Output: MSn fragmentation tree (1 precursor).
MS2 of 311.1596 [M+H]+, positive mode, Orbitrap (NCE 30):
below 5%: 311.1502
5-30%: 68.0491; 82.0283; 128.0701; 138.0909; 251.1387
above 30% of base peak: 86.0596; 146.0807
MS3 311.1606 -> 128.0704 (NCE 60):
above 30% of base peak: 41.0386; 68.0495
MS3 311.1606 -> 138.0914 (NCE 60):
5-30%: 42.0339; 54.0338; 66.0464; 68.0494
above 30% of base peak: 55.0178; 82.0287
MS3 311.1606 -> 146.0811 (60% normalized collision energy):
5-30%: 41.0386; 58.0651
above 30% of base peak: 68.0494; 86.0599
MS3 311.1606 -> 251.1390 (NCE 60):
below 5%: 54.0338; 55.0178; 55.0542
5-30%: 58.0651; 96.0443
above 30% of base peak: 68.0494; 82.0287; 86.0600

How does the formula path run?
C15H23N2O5+ -(C9H13NO3)-> C6H10NO2+
C15H23N2O5+ -(C7H11NO4)-> C8H12NO+
C15H23N2O5+ -(C9H11NO2)-> C6H12NO3+
C15H23N2O5+ -(C2H4O2)-> C13H19N2O3+
{"formula": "C15H22N2O5", "smiles": "COC(=O)C1CC(O)CN1C(=O)C(c1cc(C)no1)C(C)C"}
